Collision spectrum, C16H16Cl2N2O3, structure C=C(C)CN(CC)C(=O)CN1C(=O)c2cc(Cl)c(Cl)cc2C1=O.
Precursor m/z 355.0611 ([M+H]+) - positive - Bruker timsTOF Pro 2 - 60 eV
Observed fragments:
m/z	Intensity	Ion
84.081	0.12	C5H10N+
108.984	0.16	C6H2Cl+
144.961	0.54	C6H3Cl2+
171.948	0.22	C7H2Cl2O+
172.955	0.30	C7H3Cl2O+
197.953	0.21	C8H2Cl2NO+
200.951	1.00	C8H3Cl2O2+
227.962	0.77	C9H4Cl2NO2+
Ion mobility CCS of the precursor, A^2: 178.3
